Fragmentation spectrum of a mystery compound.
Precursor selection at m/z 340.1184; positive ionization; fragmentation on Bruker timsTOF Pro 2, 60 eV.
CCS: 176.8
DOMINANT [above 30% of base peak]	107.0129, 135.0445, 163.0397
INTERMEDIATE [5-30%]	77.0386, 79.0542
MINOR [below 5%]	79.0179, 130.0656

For [M+H]+ the neutral molecule weighs 340.1184 - 1.0073 = 339.1111.
We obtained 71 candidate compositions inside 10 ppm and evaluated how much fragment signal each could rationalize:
C12H17N7O3S -0.7 ppm, 100%
C19H17NO5 +1.3 ppm, 100%
C16H18FNO6 -2.0 ppm, 100%
C14H18ClN5O3 +3.9 ppm, 100%
Fragment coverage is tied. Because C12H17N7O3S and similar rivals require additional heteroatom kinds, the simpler C19H17NO5 is chosen (+1.3 ppm; RDBE 12).
What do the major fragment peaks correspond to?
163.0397 C9H7O3+, loss of C10H11NO2
135.0445 C8H7O2+, loss of C11H11NO3
107.0129 C6H3O2+, loss of C13H15NO3
79.0542 C6H7+, loss of C13H11NO5
79.0179 C5H3O+, loss of C14H15NO4
77.0386 C6H5+, loss of C13H13NO5; phenyl
Possible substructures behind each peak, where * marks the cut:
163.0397 *C(=O)c1ccc2c(c1)OCCO2
135.0445 *c1ccc2c(c1)OCCO2
79.0542 *c1ccccc1*
77.0386 *c1ccccc1*
Best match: O=C(O)C1CN(C(=O)c2ccc3c(c2)OCCO3)Cc2ccccc21 [C19H17NO5]
